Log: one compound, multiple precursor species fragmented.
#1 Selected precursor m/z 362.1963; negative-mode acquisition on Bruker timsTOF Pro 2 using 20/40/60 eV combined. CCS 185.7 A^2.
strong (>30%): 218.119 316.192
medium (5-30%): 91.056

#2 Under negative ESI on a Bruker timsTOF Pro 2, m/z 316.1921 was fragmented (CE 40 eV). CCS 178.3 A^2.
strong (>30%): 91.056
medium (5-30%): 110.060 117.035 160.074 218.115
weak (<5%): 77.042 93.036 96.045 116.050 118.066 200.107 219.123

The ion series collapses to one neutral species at 317.1981 from 362.1963 as [M+HCOO]-; 317.1994 from 316.1921 as [M-H]-.
Molecular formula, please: C19H27NO3. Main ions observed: from the [M+HCOO]- precursor, 316.192 C19H26NO3-, 218.119 C13H16NO2-, 91.056 C7H7-. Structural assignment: O=C(CC1(O)CCCCC1)NC1(c2ccccc2)CCOCC1.
